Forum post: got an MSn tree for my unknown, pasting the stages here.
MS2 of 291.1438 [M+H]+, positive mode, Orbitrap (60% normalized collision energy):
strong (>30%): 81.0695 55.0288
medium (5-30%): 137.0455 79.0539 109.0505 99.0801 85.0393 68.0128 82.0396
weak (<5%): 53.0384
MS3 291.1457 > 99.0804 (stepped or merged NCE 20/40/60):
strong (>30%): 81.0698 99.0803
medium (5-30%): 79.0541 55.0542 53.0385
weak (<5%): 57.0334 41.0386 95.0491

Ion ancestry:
C14H19N4O3+ -(C8H8N4O2)-> C6H11O+
Q: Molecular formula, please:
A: C14H18N4O3
Q: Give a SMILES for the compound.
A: CCOc1cnc(-c2noc(C3(O)CCCCC3)n2)cn1
